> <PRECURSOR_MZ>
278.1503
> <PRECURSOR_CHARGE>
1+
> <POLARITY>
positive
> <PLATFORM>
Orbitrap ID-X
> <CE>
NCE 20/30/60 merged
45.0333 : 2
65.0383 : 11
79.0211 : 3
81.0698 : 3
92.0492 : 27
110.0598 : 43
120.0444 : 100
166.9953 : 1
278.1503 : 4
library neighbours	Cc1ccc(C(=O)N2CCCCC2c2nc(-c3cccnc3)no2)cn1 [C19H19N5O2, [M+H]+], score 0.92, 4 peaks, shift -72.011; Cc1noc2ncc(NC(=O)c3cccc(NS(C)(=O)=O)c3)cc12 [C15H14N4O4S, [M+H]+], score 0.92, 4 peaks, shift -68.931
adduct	[M+NH4]+
candidate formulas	C6H18ClFN6O2 (+0.4 ppm), C14H16N2O3 (+1.5 ppm), C9H19F3N2OS (-2.1 ppm), C11H20ClF3O (+3.8 ppm), C12H21O4P (-4.9 ppm); 10 CHNOPSFCl formulas within 5 ppm
formula	C14H16N2O3
fragments	120.0444 C7H6NO+; 92.0492 C6H6N+; 65.0383 C5H5+
smiles	CN1Cc2c(NC(=O)C3(C)COC3)cccc2C1=O
name	3-methyl-N-(2-methyl-1-oxo-2,3-dihydro-1H-isoindol-4-yl)oxetane-3-carboxamide
